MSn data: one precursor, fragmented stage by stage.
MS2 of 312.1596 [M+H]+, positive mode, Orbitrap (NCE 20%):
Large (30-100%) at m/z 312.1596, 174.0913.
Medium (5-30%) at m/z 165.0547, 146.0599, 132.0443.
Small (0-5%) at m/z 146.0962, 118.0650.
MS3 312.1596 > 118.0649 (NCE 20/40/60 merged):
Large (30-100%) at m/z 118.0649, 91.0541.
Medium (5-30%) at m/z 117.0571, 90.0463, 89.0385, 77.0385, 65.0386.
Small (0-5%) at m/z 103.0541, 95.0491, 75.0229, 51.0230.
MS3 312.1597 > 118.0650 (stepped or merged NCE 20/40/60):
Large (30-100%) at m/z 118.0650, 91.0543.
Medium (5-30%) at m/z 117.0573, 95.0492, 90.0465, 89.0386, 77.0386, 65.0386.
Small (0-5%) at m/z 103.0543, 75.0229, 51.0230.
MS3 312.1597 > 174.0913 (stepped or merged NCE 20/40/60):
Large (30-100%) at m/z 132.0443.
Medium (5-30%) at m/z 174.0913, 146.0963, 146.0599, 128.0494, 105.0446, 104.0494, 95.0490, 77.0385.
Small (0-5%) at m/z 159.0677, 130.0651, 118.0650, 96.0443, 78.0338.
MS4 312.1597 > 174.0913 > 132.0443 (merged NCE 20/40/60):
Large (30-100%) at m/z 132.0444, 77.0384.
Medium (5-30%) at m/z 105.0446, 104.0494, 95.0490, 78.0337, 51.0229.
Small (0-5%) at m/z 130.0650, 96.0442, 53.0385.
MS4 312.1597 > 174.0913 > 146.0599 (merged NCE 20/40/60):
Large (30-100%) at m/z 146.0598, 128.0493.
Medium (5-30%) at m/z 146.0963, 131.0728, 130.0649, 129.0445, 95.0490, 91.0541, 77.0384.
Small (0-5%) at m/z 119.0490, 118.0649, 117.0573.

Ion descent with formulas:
C19H22NO3+ -(C11H14O3)-> C8H8N+
C19H22NO3+ -(C11H14O3)-> C8H8N+
C19H22NO3+ -(C8H10O2)-> C11H12NO+ -(C3H6)-> C8H6NO+
C19H22NO3+ -(C8H10O2)-> C11H12NO+ -(C2H4)-> C9H8NO+
FORMULA	C19H21NO3
SMILES	COc1ccc(C(=O)N2CCCCc3ccccc32)cc1OC
